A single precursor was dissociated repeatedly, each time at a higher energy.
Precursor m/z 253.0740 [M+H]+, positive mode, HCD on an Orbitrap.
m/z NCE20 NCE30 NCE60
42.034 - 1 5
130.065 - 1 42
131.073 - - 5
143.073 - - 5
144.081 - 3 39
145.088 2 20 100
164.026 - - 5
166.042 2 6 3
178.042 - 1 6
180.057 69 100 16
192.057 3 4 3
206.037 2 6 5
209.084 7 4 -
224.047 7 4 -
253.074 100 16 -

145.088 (C10H11N+) becomes the base peak at high energy, while 253.074 (C12H14ClN2O2+) holds that role at low energy.
Chemical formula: C12H13ClN2O2. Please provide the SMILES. O=C1Nc2ccc(Cl)cc2C2(CCNCC2)O1.
